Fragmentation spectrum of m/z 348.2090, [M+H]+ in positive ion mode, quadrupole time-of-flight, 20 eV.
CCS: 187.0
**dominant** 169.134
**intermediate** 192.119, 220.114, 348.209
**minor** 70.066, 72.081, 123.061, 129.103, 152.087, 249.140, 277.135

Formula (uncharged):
C19H26FN3O2
Assigned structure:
O=C(CN(CCc1ccc(F)cc1)C1CC1)NCC(=O)N1CCCC1
